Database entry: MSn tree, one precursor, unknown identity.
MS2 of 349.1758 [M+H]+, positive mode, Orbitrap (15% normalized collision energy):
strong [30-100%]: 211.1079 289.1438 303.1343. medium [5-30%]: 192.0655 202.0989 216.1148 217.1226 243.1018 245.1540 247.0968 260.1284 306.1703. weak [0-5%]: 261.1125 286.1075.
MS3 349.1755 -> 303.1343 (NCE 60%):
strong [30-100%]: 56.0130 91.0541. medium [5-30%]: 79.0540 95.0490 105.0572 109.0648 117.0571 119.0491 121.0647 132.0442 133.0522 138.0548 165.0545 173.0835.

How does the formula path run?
C18H25N2O5+ -(C2H6O)-> C16H19N2O4+
{"formula": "C18H24N2O5", "smiles": "CCCC1=C(C(=O)OCC)C(c2cccc(OC)c2OC)NC(=O)N1"}
